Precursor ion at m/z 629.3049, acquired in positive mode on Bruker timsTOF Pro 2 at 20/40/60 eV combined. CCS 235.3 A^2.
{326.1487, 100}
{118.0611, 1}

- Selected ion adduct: [2M+Na]+
- Elemental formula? C16H21N3O3
- What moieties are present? amide, methoxy, benzene ring
- Proposed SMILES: c1ccc(COC)cc1NC(=O)CCc1nc(CCC)no1
